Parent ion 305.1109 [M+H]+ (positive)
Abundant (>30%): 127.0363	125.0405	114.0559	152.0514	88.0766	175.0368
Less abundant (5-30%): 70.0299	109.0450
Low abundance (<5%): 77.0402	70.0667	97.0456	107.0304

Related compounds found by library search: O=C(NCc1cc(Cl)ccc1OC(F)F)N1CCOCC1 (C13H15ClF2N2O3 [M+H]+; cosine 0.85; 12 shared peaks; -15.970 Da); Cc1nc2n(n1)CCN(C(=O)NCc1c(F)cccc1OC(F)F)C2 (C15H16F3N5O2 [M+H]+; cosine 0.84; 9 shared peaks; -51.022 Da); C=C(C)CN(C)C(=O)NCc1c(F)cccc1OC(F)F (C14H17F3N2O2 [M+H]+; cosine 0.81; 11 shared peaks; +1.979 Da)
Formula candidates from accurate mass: C9H21ClN2O7 (-0.3 ppm), C13H15F3N2O3 (+0.5 ppm), C11H20F3O4P (-5.0 ppm); 46 CHNOPSFCl formulas within 10 ppm
Elemental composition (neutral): C13H15F3N2O3
Formula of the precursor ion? C13H16F3N2O3+
Which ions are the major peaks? 175.0368 C8H6F3O+, 114.0559 C5H8NO2+, 88.0766 C4H10NO+
Structure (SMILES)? O=C(NCc1c(F)cccc1OC(F)F)N1CCOCC1
Instrument: Bruker timsTOF Pro 2
CE: 40 eV
CCS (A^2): 162.1
